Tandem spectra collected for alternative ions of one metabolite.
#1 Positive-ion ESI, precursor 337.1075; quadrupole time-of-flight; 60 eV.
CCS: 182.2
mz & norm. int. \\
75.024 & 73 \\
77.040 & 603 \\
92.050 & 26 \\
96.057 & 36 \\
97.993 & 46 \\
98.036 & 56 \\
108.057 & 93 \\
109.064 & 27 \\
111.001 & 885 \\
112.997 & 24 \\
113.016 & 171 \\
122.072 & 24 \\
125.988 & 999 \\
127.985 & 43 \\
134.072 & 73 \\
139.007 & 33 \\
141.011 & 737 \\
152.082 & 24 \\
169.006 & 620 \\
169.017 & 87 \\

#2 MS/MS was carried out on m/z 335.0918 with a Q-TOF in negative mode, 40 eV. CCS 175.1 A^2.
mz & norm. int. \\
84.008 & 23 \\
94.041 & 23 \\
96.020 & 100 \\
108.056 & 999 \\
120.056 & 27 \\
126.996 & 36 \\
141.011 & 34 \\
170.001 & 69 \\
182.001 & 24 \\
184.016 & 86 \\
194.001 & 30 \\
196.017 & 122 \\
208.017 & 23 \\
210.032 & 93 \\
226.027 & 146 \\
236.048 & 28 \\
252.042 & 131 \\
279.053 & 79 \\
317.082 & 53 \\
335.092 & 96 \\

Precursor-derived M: 336.1002 from 337.1075 as [M+H]+; 336.0991 from 335.0918 as [M-H]-.
{"formula": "C15H17ClN4O3", "fragments": "from the [M+H]+ precursor, 169.006 C8H6ClO2+; 141.011 C7H6ClO+; 113.016 C6H6Cl+; 111.001 C6H4Cl+; 77.040 C6H5+", "smiles": "COc1cc(C(=O)NCC2CCC(c3ncn[nH]3)O2)ccc1Cl", "name": "4-chloro-3-methoxy-N-{[(2R,5S)-5-(1H-1,2,4-triazol-5-yl)oxolan-2-yl]methyl}benzamide"}
